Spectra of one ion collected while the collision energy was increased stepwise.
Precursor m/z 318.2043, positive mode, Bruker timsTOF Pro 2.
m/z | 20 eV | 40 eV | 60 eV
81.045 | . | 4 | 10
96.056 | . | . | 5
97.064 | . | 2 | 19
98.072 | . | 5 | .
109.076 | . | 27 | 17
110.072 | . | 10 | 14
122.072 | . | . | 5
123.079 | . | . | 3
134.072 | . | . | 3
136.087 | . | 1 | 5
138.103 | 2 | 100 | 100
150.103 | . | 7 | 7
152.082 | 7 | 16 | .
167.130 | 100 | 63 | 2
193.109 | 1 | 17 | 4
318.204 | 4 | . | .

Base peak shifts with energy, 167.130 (C8H15N4+) first, then 138.103 (C7H12N3+) at the top of the ramp.
Question: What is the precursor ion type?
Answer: [M+H]+
Question: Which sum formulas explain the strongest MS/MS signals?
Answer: 193.109 C9H13N4O+, 167.130 C8H15N4+, 152.082 C7H10N3O+, 138.103 C7H12N3+, 110.072 C5H8N3+, 109.076 C6H9N2+, 97.064 C6H9O+, 81.045 C4H5N2+
Question: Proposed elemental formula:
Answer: C15H23N7O
Question: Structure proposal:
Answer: Cn1cnnc1C1CCCN(C(=O)NCCCn2cccn2)C1
